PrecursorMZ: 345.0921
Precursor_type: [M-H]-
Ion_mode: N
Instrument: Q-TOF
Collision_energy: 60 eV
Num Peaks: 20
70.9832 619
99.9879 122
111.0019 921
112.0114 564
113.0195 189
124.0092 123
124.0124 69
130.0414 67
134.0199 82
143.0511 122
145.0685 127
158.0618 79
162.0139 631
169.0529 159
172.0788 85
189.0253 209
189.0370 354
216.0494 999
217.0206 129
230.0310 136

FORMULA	C17H18N2O4S
SMILES	COc1cc(C2(C(=O)NCc3nc(C(=O)O)cs3)CC2)ccc1C
